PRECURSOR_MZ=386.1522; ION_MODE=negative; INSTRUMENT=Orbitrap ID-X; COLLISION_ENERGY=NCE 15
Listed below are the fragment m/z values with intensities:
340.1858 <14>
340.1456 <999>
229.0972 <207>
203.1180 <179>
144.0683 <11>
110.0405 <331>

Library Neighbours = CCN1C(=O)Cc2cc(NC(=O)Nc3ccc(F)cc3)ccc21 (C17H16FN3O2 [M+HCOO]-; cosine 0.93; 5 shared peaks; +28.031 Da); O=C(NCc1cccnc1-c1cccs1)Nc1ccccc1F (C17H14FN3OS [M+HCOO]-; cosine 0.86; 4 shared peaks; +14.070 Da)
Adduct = [M+HCOO]-
Neutral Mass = 341.1540
Formula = C19H20FN3O2
Smiles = CCC(=O)N1CCc2ccc(NC(=O)Nc3ccccc3F)cc2C1
